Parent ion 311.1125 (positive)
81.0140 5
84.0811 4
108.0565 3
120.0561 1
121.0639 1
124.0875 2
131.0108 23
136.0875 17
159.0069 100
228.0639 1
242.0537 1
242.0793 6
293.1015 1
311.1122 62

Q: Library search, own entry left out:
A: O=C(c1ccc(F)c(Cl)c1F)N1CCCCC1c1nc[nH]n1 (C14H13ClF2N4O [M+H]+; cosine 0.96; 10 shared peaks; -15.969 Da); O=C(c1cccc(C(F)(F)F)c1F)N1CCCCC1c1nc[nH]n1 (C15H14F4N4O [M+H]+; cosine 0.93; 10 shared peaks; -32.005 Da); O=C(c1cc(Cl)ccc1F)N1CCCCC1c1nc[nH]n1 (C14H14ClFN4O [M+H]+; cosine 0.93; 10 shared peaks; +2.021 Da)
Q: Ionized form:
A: [M+H]+
Q: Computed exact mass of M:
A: 310.1041
Q: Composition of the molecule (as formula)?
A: C14H13F3N4O
Q: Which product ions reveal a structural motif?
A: 84.0811 = tetrahydropyridinium (piperidine type)
Q: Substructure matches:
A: amide; benzene ring; piperidine; aryl fluoride
Q: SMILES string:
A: O=C(c1ccc(F)c(F)c1F)N1CCCCC1c1nc[nH]n1
Q: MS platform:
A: Bruker timsTOF Pro 2
Q: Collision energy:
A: 20/40/60 eV combined
